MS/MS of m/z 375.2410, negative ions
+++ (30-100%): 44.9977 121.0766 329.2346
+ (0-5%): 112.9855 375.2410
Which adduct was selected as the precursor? [M+HCOO]-
What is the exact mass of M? 330.2420
Which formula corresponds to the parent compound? C19H30N4O
What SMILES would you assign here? Cc1ccc(NC(=O)NCC2CCCN2C2CCCCC2)c(C)n1
Instrument: Orbitrap ID-X
Which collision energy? merged NCE 15/20/60
